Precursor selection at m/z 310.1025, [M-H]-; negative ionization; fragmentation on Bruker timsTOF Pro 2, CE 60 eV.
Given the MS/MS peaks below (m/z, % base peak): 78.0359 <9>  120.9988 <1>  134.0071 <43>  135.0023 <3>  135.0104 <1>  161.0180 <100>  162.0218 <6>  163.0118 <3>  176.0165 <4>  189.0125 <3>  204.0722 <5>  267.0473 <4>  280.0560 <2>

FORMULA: C17H17N3OS
NAME: N-(6-butyl-1,3-benzothiazol-2-yl)pyridine-4-carboxamide
SMILES: CCCCc1ccc2nc(NC(=O)c3ccncc3)sc2c1
